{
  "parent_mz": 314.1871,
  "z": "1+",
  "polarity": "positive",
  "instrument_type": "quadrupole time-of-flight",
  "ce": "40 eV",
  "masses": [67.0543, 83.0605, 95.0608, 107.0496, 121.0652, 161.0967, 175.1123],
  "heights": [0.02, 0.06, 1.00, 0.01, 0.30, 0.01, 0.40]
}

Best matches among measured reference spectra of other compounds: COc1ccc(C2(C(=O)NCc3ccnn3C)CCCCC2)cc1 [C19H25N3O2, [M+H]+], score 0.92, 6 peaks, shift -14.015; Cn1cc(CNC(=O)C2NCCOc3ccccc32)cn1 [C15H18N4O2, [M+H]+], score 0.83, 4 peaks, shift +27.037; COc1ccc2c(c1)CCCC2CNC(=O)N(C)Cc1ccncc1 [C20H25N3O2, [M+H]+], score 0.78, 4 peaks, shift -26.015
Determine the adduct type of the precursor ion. [M+H]+
Neutral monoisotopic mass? 313.1790
Chemical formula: C18H23N3O2
Give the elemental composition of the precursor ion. C18H24N3O2+
Suggested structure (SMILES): O=C(NCc1ccnn1C)C1(c2ccc(OC)cc2)CCCC1
Which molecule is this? 1-(4-methoxyphenyl)-N-[(1-methyl-1H-pyrazol-5-yl)methyl]cyclopentane-1-carboxamide
